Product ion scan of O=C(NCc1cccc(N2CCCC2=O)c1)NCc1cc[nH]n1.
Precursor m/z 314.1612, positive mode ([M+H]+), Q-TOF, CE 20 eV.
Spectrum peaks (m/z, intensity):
81.0455  36 C4H5N2+
98.0718  100 C4H8N3+
174.0921  9 C11H12NO+
191.1183  2 C11H15N2O+
217.0982  2 C12H13N2O2+
CCS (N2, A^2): 169.1
